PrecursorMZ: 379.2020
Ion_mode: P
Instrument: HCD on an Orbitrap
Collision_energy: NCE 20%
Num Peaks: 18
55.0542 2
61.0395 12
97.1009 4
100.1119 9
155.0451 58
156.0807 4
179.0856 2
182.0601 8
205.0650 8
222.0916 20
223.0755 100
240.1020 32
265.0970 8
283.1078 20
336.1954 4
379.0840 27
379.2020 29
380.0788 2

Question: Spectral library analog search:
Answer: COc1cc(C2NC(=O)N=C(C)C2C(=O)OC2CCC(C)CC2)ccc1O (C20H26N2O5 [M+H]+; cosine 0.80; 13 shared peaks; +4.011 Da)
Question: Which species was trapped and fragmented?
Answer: [M+H]+
Question: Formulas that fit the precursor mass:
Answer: C16H26N8OS (-0.8 ppm), C10H25F3N8O4 (-1.0 ppm), C23H26N2O3 (+1.0 ppm), C20H27FN2O4 (-2.0 ppm), C20H33ClF2S (-3.3 ppm); 30 CHNOPSFCl formulas within 5 ppm
Question: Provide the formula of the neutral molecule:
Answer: C23H26N2O3
Question: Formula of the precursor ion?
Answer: C23H27N2O3+
Question: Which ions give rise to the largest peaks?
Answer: 240.1020 C15H14NO2+; 223.0755 C15H11O2+; 155.0451 C6H7N2O3+
Question: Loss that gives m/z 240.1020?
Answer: C8H13NO
Question: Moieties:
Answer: ester; urea; benzene ring
Question: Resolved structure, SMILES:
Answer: CC1=C(C(=O)OC2CCCCCC2)C(c2cccc3ccccc23)NC(=O)N1
